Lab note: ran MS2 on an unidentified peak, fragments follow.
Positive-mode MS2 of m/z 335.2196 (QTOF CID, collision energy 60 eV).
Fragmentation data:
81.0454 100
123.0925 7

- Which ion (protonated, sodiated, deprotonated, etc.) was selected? [M+H]+
- What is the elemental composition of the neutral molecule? C16H26N6O2
- Propose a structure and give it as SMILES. CCn1c(C2CC(OC)CN2Cc2cnn(C(C)C)c2)n[nH]c1=O
